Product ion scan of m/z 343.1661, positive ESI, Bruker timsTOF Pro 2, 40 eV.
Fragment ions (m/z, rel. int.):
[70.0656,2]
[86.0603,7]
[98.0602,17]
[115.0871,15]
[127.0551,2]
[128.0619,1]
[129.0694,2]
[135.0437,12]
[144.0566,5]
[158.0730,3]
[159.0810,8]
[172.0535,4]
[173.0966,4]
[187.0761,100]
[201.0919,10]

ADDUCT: [M+H]+
NEUTRAL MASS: 342.1580
PRECURSOR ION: C19H23N2O4+
FORMULA: C19H22N2O4
GROUPS: amide; methoxy; benzene ring; pyrrolidine; furan
SMILES: COc1ccc(-c2ccc(CCC(=O)N3CCC(C(N)=O)C3)o2)cc1
